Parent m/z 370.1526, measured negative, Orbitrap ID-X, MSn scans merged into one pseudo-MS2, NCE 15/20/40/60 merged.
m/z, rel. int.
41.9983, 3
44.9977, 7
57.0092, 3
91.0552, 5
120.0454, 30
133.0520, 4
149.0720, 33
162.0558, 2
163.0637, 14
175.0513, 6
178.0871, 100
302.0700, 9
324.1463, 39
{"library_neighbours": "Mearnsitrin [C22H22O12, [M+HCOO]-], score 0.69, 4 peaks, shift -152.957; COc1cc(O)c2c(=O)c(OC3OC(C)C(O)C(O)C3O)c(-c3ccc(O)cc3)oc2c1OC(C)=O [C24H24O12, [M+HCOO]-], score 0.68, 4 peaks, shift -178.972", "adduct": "[M+HCOO]-", "formula": "C17H19N5O2", "precursor_ion": "C18H20N5O4-", "fragments": "324.1463 C17H18N5O2-, 178.0871 C10H12NO2-, 133.0520 C6H5N4-, 120.0454 C7H6NO-, 91.0552 C7H7-", "diagnostic_ions": "41.9983 = cyanate", "smiles": "COc1cccc(CNC(=O)CCNc2cnc3cnccn23)c1", "name": "3-({IMIDAZO[1,2-A]PYRAZIN-3-YL}AMINO)-N-[(3-METHOXYPHENYL)METHYL]PROPANAMIDE"}
